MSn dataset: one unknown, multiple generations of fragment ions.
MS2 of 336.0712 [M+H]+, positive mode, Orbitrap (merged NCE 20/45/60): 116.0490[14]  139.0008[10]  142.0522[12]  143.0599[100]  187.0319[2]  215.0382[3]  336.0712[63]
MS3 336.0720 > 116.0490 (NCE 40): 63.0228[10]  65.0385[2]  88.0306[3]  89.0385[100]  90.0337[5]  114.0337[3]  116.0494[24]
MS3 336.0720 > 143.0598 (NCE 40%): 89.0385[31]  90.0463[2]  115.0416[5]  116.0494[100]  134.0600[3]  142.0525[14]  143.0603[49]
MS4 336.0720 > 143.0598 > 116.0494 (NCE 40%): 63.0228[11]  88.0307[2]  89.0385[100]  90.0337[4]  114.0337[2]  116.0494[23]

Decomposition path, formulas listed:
C17H11FN5S+ -(C9H5FN4S)-> C8H6N+
What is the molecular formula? C17H10FN5S. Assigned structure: Fc1cccc(-c2nn3c(-c4cc5ccccc5[nH]4)nnc3s2)c1.
